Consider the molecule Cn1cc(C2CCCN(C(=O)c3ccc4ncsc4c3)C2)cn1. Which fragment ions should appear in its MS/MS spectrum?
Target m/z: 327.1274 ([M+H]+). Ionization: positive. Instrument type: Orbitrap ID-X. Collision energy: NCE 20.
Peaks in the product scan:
major, >30%:
162.001 [C8H4NOS+] 327.127 [C17H19N4OS+]
moderate, 5-30%:
121.065 149.107 [C9H13N2+]
minor, <5%:
245.073
